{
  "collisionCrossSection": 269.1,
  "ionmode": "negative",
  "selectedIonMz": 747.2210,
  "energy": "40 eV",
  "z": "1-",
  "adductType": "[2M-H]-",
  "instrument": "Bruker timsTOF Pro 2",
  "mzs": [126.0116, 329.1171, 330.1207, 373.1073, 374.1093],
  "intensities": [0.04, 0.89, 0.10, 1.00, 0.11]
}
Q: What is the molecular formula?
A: C18H19ClN4O3
Q: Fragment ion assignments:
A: 373.1073 C18H18ClN4O3-, 329.1171 C17H18ClN4O-, 126.0116 C6H5ClN-
Q: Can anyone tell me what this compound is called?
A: 6-(4-{[(4-chlorophenyl)carbamoyl]methyl}piperazin-1-yl)pyridine-2-carboxylic acid
Q: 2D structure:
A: O=C(CN1CCN(c2cccc(C(=O)O)n2)CC1)Nc1ccc(Cl)cc1
